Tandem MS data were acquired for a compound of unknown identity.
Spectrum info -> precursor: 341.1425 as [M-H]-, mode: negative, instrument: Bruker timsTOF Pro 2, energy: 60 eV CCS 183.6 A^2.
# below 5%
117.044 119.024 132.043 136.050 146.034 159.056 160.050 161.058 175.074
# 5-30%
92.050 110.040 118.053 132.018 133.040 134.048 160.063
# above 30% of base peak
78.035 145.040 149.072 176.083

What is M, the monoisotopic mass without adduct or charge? 342.1492. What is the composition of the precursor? C18H18FN4O2-. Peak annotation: 176.083 C9H10N3O-, 149.072 C8H9N2O-, 145.040 C8H5N2O-. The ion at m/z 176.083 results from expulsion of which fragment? C9H8FNO. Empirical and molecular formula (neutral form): C18H19FN4O2. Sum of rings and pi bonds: 11. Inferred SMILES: CCc1nn(CCC(=O)Nc2ccc(F)cc2)c(=O)c(C#N)c1CC.
